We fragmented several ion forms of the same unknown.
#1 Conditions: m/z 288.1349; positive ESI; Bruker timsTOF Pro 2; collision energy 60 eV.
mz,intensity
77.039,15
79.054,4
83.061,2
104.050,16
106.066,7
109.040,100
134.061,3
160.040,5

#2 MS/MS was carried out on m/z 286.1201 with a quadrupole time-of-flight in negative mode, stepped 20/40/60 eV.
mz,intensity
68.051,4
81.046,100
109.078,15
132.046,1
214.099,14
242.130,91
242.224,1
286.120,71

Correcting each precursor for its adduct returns 287.1276 from 288.1349 as [M+H]+, 287.1274 from 286.1201 as [M-H]-.
1. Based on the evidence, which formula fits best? C15H17N3O3
2. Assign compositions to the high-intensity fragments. from the [M+H]+ precursor, 160.040 C9H6NO2+, 109.040 C5H5N2O+, 106.066 C7H8N+, 104.050 C7H6N+, 77.039 C6H5+
3. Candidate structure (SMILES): CCn1nc(C)cc1C(=O)Nc1ccc(C)cc1C(=O)O
